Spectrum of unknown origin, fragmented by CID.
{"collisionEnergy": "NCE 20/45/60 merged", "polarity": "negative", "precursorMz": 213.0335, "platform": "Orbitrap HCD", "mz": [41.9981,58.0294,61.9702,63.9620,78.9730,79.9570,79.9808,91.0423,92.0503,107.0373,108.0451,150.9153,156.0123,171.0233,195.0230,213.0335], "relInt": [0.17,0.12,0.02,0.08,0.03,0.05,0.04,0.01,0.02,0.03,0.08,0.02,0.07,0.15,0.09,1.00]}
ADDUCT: [M-H]-
FORMULA: C8H10N2O3S
CLASS: Benzene and substituted derivatives / Benzenesulfonamides
NAME: sulfacetamide
SMILES: CC(=O)NS(=O)(=O)c1ccc(N)cc1
